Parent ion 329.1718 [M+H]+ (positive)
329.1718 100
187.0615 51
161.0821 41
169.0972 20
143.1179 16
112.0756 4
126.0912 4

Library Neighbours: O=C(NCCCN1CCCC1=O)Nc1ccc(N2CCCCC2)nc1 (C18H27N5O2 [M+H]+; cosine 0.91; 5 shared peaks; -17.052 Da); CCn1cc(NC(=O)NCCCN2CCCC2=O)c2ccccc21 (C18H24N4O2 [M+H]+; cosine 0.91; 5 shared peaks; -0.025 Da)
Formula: C16H20N6O2
Fragments: 187.0615 C9H7N4O+; 169.0972 C8H13N2O2+; 161.0821 C8H9N4+
Groups: lactam; urea; pyridine; pyrazole
Smiles: CN1CC(CCNC(=O)Nc2cnn(-c3ccncc3)c2)CC1=O
Name: 3-[2-(1-methyl-5-oxopyrrolidin-3-yl)ethyl]-1-[1-(pyridin-4-yl)-1H-pyrazol-4-yl]urea
Instrument: Orbitrap ID-X
Collision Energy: NCE 20
